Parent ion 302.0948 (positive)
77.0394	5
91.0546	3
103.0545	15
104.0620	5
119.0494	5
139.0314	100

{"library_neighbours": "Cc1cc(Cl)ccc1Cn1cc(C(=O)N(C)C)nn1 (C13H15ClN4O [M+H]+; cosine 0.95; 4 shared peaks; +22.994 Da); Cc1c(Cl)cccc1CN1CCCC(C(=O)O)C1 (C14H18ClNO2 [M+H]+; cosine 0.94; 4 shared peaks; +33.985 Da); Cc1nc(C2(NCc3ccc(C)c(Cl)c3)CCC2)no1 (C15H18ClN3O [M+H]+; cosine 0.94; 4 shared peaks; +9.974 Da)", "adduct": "[M+H]+", "candidate_formulas": "C12H13F2N3O4 (+0.4 ppm), C17H16ClNO2 (+1.9 ppm), C13H14F3N3S (+4.9 ppm); 45 CHNOPSFCl formulas within 10 ppm", "formula": "C17H16ClNO2", "fragments": "139.0314 C8H8Cl+, 104.0620 C8H8+, 103.0545 C8H7+", "diagnostic_ions": "91.0546 = benzyl/tropylium; 77.0394 = phenyl", "rdbe": "10", "groups": "amide; benzene ring; aryl chloride", "smiles": "Cc1ccc(Cl)cc1CNC(=O)C1COc2ccccc21", "instrument": "Bruker timsTOF Pro 2", "collision_energy": "40 eV", "ccs": "169.8"}
